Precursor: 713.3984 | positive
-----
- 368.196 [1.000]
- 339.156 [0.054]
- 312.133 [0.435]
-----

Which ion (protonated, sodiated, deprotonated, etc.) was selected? [2M+Na]+. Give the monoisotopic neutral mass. 345.2052. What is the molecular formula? C19H27N3O3. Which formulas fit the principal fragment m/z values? 312.133 C17H18N3O3+. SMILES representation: c1cc(OCC)c(NC(=O)c2cnn(C(C)(C)C)c2C)cc1OCC. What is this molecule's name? 1-tert-butyl-N-(2,5-diethoxyphenyl)-5-methyl-1H-pyrazole-4-carboxamide. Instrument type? Bruker timsTOF Pro 2. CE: 60 eV. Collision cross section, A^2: 280.2.
